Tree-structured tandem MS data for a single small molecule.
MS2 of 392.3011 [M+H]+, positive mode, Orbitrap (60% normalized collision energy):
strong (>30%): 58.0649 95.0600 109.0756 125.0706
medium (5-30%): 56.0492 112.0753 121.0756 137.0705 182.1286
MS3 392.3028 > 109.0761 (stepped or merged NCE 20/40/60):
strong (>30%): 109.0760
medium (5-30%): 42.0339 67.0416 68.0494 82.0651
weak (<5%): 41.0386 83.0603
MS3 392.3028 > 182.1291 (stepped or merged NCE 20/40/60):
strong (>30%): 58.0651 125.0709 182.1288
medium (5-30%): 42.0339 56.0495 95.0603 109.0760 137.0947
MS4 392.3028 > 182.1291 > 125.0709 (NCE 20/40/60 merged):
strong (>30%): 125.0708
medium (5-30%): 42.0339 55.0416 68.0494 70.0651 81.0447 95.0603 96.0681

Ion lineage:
C21H38N5O2+ -(C15H29N3O2)-> C6H9N2+
C21H38N5O2+ -(C12H22N2O)-> C9H16N3O+ -(C3H7N)-> C6H9N2O+
- From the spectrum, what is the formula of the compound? C21H37N5O2
- In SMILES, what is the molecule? CCC1(CC)CCC(NC(=O)NCC2OCCN(C)C2c2cnn(C)c2)CC1
- What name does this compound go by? rac-3-(4,4-diethylcyclohexyl)-1-{[(2R,3R)-4-methyl-3-(1-methyl-1H-pyrazol-4-yl)morpholin-2-yl]methyl}urea
